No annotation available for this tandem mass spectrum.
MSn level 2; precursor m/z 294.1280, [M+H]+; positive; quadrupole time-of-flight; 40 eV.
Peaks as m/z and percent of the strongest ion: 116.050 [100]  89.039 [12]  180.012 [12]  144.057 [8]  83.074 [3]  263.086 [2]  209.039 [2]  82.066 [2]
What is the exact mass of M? 293.1198
Write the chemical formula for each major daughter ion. 180.012 C8H6NO2S+, 116.050 C8H6N+, 89.039 C7H5+
Going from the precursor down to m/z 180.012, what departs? C6H14N2
Deduce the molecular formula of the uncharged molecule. C14H19N3O2S
What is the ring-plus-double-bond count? 7
What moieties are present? secondary amine, nitrile, sulfonamide, benzene ring, piperidine
Propose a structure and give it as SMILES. CNC1CCN(S(=O)(=O)c2cc(C#N)ccc2C)CC1
Assigned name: 4-methyl-3-{[4-(methylamino)piperidin-1-yl]sulfonyl}benzonitrile
